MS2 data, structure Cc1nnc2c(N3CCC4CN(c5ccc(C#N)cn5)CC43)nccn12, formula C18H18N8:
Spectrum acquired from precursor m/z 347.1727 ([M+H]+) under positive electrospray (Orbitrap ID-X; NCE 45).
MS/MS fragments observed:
- dominant [> 30 %]: 198.1028 [C12H12N3+] 228.1247 [C12H14N5+] 347.1727 [C18H19N8+]
- intermediate [5–30 %]: 67.0542 [C5H7+] 79.0541 [C6H7+] 109.0508 120.0557 [C6H6N3+] 132.0556 [C7H6N3+] 135.0665 [C6H7N4+] 150.0775 [C6H8N5+] 162.0775 [C7H8N5+] 170.0714 [C10H8N3+] 180.1006 187.0980 [C10H11N4+] 216.1248 [C11H14N5+]
- minor [≤ 5 %]: 121.0508 [C5H5N4+]
